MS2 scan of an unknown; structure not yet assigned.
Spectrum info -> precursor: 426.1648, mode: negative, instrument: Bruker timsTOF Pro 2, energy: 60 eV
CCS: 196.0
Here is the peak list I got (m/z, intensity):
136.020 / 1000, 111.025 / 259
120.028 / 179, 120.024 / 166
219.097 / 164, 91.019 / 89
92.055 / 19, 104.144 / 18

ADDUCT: [M+HCOO]-
FORMULA: C19H22F3N3O2
SMILES: O=C(NCC1CCCC1(F)F)N1CCC(c2noc3cc(F)ccc23)CC1
NAME: N-[(2,2-difluorocyclopentyl)methyl]-4-(6-fluoro-1,2-benzoxazol-3-yl)piperidine-1-carboxamide
